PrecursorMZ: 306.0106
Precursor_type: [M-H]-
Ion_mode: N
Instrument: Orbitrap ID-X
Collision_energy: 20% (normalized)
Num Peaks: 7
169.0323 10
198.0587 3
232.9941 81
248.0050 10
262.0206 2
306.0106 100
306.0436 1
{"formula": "C10H13NO6S2", "smiles": "Cc1ccc(S(C)(=O)=O)cc1S(=O)(=O)NCC(=O)O"}
